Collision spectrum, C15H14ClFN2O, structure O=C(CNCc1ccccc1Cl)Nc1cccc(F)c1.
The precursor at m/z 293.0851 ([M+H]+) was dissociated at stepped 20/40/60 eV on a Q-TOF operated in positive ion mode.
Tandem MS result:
picco 89.0391 int. 121; picco 90.0466 int. 47; picco 99.0002 int. 57; picco 124.0566 int. 35; picco 125.0161 int. 1000; picco 154.0426 int. 241; picco 236.0639 int. 39; picco 293.0853 int. 47
Ion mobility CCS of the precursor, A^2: 170.4
